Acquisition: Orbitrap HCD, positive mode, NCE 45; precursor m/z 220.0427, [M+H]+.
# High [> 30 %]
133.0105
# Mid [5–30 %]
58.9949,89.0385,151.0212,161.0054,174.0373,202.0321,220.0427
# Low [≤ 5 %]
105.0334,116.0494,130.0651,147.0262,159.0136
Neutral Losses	H2O (water) to 202.0321; CH2O2 (formic acid (or H2O + CO)) to 174.0373
Formula	C11H9NO2S
Smiles	Cc1nc(C(=O)O)c(-c2ccccc2)s1
